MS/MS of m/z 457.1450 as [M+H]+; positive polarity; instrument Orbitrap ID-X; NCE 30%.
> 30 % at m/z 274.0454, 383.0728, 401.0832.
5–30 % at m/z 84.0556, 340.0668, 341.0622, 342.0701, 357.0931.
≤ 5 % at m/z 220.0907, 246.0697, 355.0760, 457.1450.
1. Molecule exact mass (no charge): 456.1387
2. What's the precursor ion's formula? C23H26ClN4O2S+
3. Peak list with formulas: 401.0832 C19H18ClN4O2S+; 383.0728 C19H16ClN4OS+; 357.0931 C18H18ClN4S+; 341.0622 C17H14ClN4S+; 340.0668 C18H15ClN3S+; 274.0454 C15H13ClNS+; 246.0697 C12H12N3OS+; 84.0556 C3H6N3+
4. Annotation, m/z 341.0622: C17H14ClN4S+
5. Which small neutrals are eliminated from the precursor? C4H8 (butene) to 401.0832, C5H8O2 (C5H8O2 (Boc group as isobutene + CO2)) to 357.0931
6. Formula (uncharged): C23H25ClN4O2S
7. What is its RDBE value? 13
8. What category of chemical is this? Organoheterocyclic compounds / Thienodiazepines
9. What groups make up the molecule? ester; benzene ring; thiophene; aryl chloride
10. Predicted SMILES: O(C(=O)CC1N=C(c2ccc(Cl)cc2)c2c(sc(C)c2C)-n2c(C)nnc21)C(C)(C)C
